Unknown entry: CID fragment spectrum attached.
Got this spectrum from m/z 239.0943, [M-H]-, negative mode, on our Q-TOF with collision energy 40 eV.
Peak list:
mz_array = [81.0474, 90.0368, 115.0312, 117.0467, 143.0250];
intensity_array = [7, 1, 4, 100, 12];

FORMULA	C13H12N4O
SMILES	Cc1cnn(CC(=O)Nc2ccc(C#N)cc2)c1
